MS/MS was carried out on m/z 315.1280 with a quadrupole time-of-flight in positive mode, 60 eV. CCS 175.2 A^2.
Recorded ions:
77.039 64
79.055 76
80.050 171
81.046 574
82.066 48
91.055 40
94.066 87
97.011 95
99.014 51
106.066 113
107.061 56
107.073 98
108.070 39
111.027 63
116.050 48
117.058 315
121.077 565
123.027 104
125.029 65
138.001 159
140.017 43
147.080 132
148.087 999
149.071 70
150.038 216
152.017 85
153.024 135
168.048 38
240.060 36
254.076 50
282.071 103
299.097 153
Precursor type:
[M+H]+
Based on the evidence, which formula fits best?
C16H18N4OS
Which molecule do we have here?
2-[(4,6-dimethylpyrimidin-2-yl)methyl]-5-(propan-2-yl)-3H,4H-thieno[2,3-d]pyrimidin-4-one
What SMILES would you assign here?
Cc1cc(C)nc(Cc2nc3scc(C(C)C)c3c(=O)[nH]2)n1
